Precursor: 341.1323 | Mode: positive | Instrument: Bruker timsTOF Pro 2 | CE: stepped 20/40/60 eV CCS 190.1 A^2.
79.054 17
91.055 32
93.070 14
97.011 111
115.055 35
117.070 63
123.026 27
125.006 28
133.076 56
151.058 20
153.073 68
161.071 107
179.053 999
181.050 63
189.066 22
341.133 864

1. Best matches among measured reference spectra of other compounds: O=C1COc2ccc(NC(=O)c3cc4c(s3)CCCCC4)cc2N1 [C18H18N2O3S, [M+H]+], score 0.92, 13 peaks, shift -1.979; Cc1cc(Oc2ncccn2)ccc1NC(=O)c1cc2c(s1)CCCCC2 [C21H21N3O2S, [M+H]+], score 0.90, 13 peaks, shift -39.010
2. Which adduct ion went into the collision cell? [M+H]+
3. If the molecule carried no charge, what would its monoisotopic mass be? 340.1245
4. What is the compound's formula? C19H20N2O2S
5. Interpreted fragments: 179.053 C10H11OS+, 161.071 C9H9N2O+, 153.073 C9H13S+, 133.076 C8H9N2+, 97.011 C5H5S+
6. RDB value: 11
7. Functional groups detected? amide, lactam, benzene ring, thiophene
8. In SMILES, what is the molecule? O=C1CCc2cc(NC(=O)c3cc4c(s3)CCCCC4)ccc2N1
